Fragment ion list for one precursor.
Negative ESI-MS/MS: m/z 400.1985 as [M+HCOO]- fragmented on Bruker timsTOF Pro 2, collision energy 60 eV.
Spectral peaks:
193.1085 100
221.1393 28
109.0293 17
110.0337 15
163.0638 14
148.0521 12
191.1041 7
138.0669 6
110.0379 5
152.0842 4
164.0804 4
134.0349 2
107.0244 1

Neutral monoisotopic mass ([M+HCOO]-): 400.1985 - 44.9982 = 355.2003 Da
Mass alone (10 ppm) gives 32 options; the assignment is C19H25N5O2, error -1.5 ppm, RDBE 10.
Identify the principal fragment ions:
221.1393 C11H17N4O-, loss of C9H9NO3
193.1085 C9H13N4O-, loss of C11H13NO3
148.0521 C7H6N3O-, loss of C13H20N2O3
138.0669 C6H8N3O-, loss of C14H18N2O3
110.0379 C4H4N3O-, loss of C16H22N2O3
Confirmed: c1cccc(CNC(=O)N2CCC(Nc3cc(OCC)ncn3)CC2)c1 (C19H25N5O2).
